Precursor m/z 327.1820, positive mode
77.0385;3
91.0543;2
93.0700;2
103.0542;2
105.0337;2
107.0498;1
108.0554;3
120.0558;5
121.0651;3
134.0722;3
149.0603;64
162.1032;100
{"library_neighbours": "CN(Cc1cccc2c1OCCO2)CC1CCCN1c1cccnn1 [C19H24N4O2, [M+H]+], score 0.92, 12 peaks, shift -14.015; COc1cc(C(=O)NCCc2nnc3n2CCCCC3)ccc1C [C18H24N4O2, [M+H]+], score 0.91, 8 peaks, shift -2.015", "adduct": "[M+H]+", "neutral_mass": "326.1743", "candidate_formulas": "C18H22N4O2 (+1.4 ppm), C14H27FO7 (+2.0 ppm), C11H27N4O5P (+8.6 ppm); 34 CHNOPSFCl formulas within 10 ppm", "formula": "C18H22N4O2", "diagnostic_ions": "91.0543 = benzyl/tropylium; 77.0385 = phenyl", "name": "[(2,3-dihydro-1,4-benzodioxin-5-yl)methyl]({[1-(pyridazin-3-yl)pyrrolidin-2-yl]methyl})amine", "smiles": "c1cnnc(N2CCCC2CNCc2cccc3c2OCCO3)c1", "instrument": "Bruker timsTOF Pro 2", "collision_energy": "40 eV", "ccs": "176.7"}
